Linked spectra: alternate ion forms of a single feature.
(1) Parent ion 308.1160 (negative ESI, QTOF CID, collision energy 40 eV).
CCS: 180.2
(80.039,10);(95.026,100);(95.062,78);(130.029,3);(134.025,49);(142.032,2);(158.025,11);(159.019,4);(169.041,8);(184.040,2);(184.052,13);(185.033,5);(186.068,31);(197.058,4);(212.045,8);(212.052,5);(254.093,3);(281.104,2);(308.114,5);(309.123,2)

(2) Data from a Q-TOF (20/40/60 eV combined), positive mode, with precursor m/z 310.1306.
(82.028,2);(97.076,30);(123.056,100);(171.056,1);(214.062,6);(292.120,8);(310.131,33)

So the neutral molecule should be 309.1233 from 308.1160 as [M-H]-, 309.1233 from 310.1306 as [M+H]+.
1. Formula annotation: C16H15N5O2
2. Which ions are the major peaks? from the [M-H]- precursor, 186.068 C10H8N3O-; 184.052 C10H6N3O-; 134.025 C7H4NO2-; 95.062 C5H7N2-; 95.026 C4H3N2O-
3. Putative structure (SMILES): c1c(NC(=O)c2cn(C)nc2C)cccc1Oc1cccnn1
